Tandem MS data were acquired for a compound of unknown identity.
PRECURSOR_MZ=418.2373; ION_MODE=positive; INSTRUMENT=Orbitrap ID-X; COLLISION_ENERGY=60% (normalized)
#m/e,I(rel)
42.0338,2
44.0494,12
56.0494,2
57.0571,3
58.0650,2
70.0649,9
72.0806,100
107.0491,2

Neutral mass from [M+H]+: 418.2373 - 1.0073 = 417.2300 Da.
Mass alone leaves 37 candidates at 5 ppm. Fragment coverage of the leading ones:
C17H29F2N7O3 +0.1 ppm, 100%
C14H34Cl2FN9 +0.5 ppm, 100%
C19H35N3O5S +0.7 ppm, 100%
C27H31NO3 -0.9 ppm, 100%
C22H32ClN5O +1.2 ppm, 100%
Candidate C27H31NO3 preferred (-0.9 ppm, RDBE 13); candidates such as C17H29F2N7O3 achieve the same coverage only with more heteroatom kinds.
Proposed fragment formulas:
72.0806 C4H10N+, loss of C23H22O3
70.0649 C4H8N+, loss of C23H24O3
44.0494 C2H6N+, loss of C25H26O3
Result: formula C27H31NO3, SMILES c1(OCCN(C)C)ccc(C(=C(CCCO)c2ccccc2)c2ccc(O)cc2)cc1
